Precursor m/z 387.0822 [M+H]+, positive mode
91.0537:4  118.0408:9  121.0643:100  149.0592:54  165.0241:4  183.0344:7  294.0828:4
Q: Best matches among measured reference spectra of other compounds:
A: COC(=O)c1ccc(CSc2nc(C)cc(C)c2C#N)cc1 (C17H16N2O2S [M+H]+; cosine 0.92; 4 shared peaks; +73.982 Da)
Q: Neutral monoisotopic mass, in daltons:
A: 386.0759
Q: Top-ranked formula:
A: C19H18N2O3S2
Q: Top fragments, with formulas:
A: 149.0592 C9H9O2+, 121.0643 C8H9O+, 118.0408 C8H6O+, 91.0537 C7H7+
Q: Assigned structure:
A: COC(=O)c1ccc(CSc2nc3sc4c(c3c(=O)n2C)CCC4)cc1
Q: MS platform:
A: Orbitrap ID-X
Q: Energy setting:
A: 60% (normalized)
